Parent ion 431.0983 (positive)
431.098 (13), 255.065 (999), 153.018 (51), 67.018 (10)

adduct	[M+H]+
formula	C21H18O10
fragments	255.065 C15H11O4+; 153.018 C7H5O4+
class	Flavonoid glycosides
smiles	c12cc(OC3OC(C(=O)O)C(O)C(O)C3O)cc(O)c1c(=O)cc(-c1ccccc1)o2
name	Chrysin 7-glucuronide
reported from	Scutellaria comosa, Scutellaria schachristanica, Scutellaria scandens, Scutellaria ramosissima, among others
instrument	Orbitrap ID-X
collision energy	merged NCE 20/30/60
